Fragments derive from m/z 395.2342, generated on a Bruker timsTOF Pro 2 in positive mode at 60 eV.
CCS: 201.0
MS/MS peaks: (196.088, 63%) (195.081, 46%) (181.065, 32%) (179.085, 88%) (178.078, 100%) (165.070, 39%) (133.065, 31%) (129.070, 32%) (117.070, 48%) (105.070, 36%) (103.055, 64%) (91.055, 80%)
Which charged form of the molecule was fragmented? [M+H]+. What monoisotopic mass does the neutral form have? 394.2256. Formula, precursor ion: C24H31N2O3+. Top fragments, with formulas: 196.088 C14H12O+, 195.081 C14H11O+, 179.085 C14H11+, 178.078 C14H10+, 165.070 C13H9+, 117.070 C9H9+, 103.055 C8H7+, 91.055 C7H7+. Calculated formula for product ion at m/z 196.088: C14H12O+. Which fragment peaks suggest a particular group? 91.055 = benzyl/tropylium. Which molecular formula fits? C24H30N2O3. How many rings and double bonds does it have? 11. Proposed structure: COc1ccc(C(Cc2ccccc2)NC(=O)N2CCC(O)(C3CC3)CC2)cc1.
